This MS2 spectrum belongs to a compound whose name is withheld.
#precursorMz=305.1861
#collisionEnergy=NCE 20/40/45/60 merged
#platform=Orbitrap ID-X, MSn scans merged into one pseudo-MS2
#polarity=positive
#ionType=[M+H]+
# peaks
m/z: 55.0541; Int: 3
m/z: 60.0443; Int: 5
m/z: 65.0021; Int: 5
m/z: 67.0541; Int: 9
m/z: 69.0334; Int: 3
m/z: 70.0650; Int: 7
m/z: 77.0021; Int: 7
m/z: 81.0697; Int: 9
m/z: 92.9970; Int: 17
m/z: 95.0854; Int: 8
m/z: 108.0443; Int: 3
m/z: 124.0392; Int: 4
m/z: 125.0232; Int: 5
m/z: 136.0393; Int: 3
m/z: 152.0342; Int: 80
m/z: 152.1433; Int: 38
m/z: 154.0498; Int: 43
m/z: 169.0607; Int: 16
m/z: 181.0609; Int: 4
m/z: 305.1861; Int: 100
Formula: C17H24N2O3
Smiles: COc1cc(=O)[nH]cc1C(=O)N1CCCC1C1CCCCC1
